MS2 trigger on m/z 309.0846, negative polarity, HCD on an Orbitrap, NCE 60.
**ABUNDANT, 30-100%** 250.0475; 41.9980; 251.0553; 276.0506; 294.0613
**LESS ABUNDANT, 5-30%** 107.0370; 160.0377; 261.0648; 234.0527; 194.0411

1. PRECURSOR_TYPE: [M-H]-
2. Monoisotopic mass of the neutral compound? 310.0929
3. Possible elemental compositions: C8H18F4N4S2 (+3.1 ppm), C15H13F3N2O2 (-3.3 ppm), C7H15ClF4N6O (-4.3 ppm); 30 CHNOPSFCl formulas within 5 ppm
4. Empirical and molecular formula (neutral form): C15H13F3N2O2
5. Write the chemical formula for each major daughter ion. 294.0613 C14H9F3N2O2-; 276.0506 C14H7F3N2O-; 251.0553 C13H8F3NO-; 250.0475 C13H7F3NO-; 41.9980 CNO-
6. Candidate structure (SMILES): c1cc(OC)cc(C(N)=O)c1Nc1cccc(C(F)(F)F)c1
